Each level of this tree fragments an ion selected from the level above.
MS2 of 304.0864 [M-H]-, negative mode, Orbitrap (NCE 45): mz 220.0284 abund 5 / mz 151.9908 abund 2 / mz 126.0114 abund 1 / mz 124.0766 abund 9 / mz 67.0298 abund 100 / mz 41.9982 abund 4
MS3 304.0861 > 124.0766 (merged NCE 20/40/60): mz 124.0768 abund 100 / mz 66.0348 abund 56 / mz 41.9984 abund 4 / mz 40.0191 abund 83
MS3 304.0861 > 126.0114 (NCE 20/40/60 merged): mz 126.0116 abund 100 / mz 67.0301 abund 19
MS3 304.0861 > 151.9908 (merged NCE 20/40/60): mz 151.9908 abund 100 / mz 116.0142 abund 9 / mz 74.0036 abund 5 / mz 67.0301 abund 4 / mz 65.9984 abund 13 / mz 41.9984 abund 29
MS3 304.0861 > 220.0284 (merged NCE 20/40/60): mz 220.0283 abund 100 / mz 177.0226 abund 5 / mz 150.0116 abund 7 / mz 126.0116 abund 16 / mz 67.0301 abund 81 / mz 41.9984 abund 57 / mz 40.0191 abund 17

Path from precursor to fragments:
C15H15ClN3O2- -(C9H10N2O2)-> C6H5ClN-
C15H15ClN3O2- -(C8H12N2O)-> C7H3ClNO-
C15H15ClN3O2- -(C5H8O)-> C10H7ClN3O-
- Give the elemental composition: C15H16ClN3O2
- Translate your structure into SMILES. Clc1cccc(NC(=O)c2ccnn2C2CCOCC2)c1
